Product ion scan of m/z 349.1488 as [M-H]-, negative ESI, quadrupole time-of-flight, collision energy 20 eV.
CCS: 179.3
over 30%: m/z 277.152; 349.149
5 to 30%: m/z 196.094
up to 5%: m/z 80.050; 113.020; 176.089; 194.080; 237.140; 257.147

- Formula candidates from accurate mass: C14H21F3N4O3 (-1.4 ppm), C17H20F2N4O2 (+1.8 ppm), C13H25F3O7 (+2.4 ppm), C9H25ClF2N8S (-5.3 ppm); 61 CHNOPSFCl formulas within 10 ppm
- What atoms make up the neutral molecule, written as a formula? C17H20F2N4O2
- Interpreted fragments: 196.094 C11H12F2N-
- Give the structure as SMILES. O=C(O)Cn1cc(CCN2CCC(c3cccc(F)c3F)CC2)nn1
